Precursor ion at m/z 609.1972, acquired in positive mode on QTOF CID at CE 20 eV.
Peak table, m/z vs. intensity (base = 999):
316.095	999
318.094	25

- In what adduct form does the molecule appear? [2M+Na]+
- Write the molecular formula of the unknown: C13H16ClN5O
- Calc. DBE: 8
